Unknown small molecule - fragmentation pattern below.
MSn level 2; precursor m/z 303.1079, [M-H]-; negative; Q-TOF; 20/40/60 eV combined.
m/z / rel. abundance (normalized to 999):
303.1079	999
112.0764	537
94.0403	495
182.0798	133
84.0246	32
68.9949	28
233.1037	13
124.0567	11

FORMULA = C12H15F3N4O2
SMILES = c1cnncc1NC(=O)N1CC(C(F)(F)F)OC(C)(C)C1
